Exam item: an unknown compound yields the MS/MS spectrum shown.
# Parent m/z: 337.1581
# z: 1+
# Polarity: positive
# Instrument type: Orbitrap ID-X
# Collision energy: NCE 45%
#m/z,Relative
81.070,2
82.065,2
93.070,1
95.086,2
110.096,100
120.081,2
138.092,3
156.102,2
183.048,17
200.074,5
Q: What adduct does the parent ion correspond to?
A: [M+H]+
Q: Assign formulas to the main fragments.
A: 200.074 C9H14NO2S+, 183.048 C9H11O2S+, 110.096 C7H12N+
Q: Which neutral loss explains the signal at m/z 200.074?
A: C8H11NO
Q: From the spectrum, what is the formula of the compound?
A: C17H24N2O3S
Q: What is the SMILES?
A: CS(=O)(=O)c1ccccc1CCNC(=O)C12CCCC1NCC2
